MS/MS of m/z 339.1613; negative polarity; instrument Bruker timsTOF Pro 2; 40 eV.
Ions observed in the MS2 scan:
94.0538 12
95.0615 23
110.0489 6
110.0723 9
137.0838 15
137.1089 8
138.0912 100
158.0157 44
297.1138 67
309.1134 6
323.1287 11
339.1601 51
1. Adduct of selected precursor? [M-H]-
2. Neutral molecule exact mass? 340.1681
3. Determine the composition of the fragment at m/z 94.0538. C5H6N2-
4. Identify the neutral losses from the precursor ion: C3H6 (propene) to 297.1138
5. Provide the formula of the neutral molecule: C14H24N6O2S
6. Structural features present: aniline nitrogen; sulfonamide; pyrazole
7. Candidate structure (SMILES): Cn1nc(C(C)C)nc1NS(=O)(=O)c1c(C)nn(C(C)C)c1C
